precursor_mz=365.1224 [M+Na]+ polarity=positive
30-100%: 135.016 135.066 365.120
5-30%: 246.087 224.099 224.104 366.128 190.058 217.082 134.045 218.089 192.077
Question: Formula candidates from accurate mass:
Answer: C17H18N4O4 (+1.1 ppm), C10H24ClN6O3P (-1.2 ppm), C13H24ClFN2O5 (-7.6 ppm), C13H14N10O2 (+8.9 ppm), C14H28ClO5P (-9.1 ppm); 66 CHNOPSFCl formulas within 10 ppm
Question: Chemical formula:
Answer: C17H18N4O4
Question: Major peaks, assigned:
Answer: 224.104 C10H14N3O3+; 224.099 C8H15N3NaO3+; 218.089 C9H13N3NaO2+; 190.058 C7H9N3NaO2+; 135.016 C4H4N2NaO2+
Question: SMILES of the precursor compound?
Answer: Cc1nnc(C2CN(C(=O)C(C)Oc3ccccc3C#N)CCO2)o1
Question: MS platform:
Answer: Bruker timsTOF Pro 2
Question: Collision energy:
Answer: 40 eV
Question: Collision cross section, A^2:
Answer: 177.9
